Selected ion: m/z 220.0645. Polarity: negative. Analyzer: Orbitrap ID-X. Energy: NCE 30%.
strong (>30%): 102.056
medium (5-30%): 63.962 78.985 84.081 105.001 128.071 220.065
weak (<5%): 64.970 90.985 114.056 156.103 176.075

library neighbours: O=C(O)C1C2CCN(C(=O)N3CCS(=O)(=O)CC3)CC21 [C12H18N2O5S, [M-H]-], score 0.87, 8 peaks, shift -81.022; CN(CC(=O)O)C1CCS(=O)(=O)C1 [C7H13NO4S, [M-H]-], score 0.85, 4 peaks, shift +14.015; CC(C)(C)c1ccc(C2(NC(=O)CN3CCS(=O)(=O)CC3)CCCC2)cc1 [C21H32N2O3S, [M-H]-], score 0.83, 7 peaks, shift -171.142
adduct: [M-H]-
candidate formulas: C8H15NO4S (-1.8 ppm), C9H8FN5O (+2.2 ppm), C9H16FNS2 (+4.3 ppm); 5 CHNOPSFCl formulas within 5 ppm
formula: C8H15NO4S
precursor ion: C8H14NO4S-
fragments: 128.071 C6H10NO2-, 102.056 C4H8NO2-, 84.081 C5H10N-, 78.985 CH3O2S-, 63.962 O2S-
smiles: CC(C)(C(=O)O)N1CCS(=O)(=O)CC1
